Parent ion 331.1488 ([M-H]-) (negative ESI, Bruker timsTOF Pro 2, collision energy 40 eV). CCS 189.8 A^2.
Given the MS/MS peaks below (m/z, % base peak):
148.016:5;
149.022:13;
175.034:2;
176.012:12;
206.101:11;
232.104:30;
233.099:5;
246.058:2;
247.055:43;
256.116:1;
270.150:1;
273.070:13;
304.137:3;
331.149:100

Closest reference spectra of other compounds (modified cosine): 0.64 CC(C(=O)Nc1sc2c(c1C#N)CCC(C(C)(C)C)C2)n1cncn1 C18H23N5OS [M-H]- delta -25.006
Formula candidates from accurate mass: C10H26ClFN6OS (-0.2 ppm), C18H24N2O2S (+0.7 ppm), C26H20 (-1.3 ppm), C20H22F2O2 (-8.2 ppm); 52 CHNOPSFCl formulas within 10 ppm
Anyone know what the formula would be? C18H24N2O2S
Can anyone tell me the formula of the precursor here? C18H23N2O2S-
Exam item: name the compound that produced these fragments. N-(6-tert-butyl-3-cyano-4,5,6,7-tetrahydro-1-benzothiophen-2-yl)oxolane-3-carboxamide
Translate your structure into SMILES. CC(C)(C)C1CCc2c(sc(NC(=O)C3CCOC3)c2C#N)C1
